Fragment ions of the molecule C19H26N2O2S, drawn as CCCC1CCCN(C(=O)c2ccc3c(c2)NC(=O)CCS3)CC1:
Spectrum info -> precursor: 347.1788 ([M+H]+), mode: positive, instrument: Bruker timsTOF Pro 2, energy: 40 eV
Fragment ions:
MINOR (≤ 5 %): 69.0703 [C5H9+] / 83.0860 [C6H11+] / 122.0063 [C6H4NS+] / 136.0226 [C7H6NS+] / 151.0223 [C8H7OS+] / 168.1393 [C10H18NO+]
INTERMEDIATE (5–30 %): 152.0173 [C7H6NOS+] / 178.0324 [C9H8NOS+] / 208.0253 / 293.1680 [C16H25N2OS+] / 347.1791 [C19H27N2O2S+]
DOMINANT (> 30 %): 206.0277 [C10H8NO2S+]
